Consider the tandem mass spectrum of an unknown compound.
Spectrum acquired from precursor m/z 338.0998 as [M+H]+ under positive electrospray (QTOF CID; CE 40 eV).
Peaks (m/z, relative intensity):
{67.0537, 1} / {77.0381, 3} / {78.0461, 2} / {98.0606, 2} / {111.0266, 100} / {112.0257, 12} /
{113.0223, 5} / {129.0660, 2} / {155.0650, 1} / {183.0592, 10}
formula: C15H19N3O2S2
smiles: Cc1ccc(CNC(=O)CN2CCOC(c3nccs3)C2)s1
